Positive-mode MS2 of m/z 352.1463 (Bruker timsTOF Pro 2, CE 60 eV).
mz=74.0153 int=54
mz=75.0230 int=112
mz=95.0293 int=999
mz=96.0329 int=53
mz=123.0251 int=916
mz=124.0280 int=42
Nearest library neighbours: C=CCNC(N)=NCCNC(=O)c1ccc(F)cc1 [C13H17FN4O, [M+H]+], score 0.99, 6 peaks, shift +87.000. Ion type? [M+H]+. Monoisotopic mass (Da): 351.1383. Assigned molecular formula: C20H18FN3O2. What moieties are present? amide; nitrile; benzene ring; piperidine; aryl fluoride. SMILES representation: N#Cc1ccc(NC(=O)C2CCN(C(=O)c3ccc(F)cc3)CC2)cc1.
